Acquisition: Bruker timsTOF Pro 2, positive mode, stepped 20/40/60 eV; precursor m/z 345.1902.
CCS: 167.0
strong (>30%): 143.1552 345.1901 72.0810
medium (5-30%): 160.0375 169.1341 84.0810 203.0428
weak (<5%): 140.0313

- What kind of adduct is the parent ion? [M+H]+
- Mass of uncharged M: 344.1824
- What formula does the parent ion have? C16H24F3N4O+
- What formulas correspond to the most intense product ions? 203.0428 C8H6F3N2O+, 169.1341 C9H17N2O+, 160.0375 C7H5F3N+, 143.1552 C8H19N2+, 84.0810 C5H10N+, 72.0810 C4H10N+
- Neutral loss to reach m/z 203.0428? C8H18N2
- Candidate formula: C16H23F3N4O
- Sum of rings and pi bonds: 6
- Proposed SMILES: c1(CNC(=O)N2CCC(CN(C)CC)C2)cccc(C(F)(F)F)n1
